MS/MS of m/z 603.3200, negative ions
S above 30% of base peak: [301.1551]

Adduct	[2M-H]-
Formula	C17H22N2O3
Instrument	Bruker timsTOF Pro 2
Collision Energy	20 eV
Ccs	234.5
